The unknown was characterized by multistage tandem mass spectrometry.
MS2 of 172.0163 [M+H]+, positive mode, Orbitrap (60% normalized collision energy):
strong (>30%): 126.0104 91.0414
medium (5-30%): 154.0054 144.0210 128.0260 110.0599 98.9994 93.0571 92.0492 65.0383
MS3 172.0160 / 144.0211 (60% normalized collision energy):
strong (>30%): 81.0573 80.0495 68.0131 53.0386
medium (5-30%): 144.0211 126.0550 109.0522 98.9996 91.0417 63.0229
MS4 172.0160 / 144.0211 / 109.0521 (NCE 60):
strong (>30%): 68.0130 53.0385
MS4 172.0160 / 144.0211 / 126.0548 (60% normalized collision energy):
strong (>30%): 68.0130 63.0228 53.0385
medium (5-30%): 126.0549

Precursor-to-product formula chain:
C7H7ClNO2+, minus CO gives C6H7ClNO+, minus Cl gives C6H7NO+
formula: C7H6ClNO2
name: 5-Chloro-4-methylnicotinic acid
smiles: Cc1c(Cl)cncc1C(=O)O
